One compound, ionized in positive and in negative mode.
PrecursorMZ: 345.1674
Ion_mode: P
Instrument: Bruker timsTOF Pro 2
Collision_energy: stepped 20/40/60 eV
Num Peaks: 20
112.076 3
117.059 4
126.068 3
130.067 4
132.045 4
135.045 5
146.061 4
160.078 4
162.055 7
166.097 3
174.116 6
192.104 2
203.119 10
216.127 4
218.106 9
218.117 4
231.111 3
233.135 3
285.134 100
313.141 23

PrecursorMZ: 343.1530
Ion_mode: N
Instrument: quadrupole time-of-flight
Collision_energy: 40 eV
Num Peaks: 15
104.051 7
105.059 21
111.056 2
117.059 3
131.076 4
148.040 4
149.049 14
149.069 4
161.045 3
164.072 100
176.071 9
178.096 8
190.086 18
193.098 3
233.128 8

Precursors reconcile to 344.1601 from 345.1674 as [M+H]+; 344.1603 from 343.1530 as [M-H]-.
formula: C16H20N6O3
fragments: from the [M+H]+ precursor, 313.141 C15H17N6O2+; 203.119 C12H15N2O+; 174.116 C11H14N2+; 162.055 C9H8NO2+; 135.045 C8H7O2+
smiles: COC(=O)c1ccc(N2CCN(C(=O)Cn3cnnn3)C(C)C2)cc1
